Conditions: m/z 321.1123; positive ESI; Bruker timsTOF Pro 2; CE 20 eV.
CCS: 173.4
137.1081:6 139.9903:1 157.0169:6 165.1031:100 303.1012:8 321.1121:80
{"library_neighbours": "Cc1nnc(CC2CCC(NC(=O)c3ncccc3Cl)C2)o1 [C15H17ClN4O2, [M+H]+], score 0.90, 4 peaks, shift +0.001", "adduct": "[M+H]+", "formula": "C15H17ClN4O2", "fragments": "303.1012 C15H16ClN4O+; 165.1031 C9H13N2O+; 157.0169 C6H6ClN2O+; 137.1081 C8H13N2+", "smiles": "CCc1n[nH]c(=O)c(CNC(=O)c2ncccc2Cl)c1CC"}
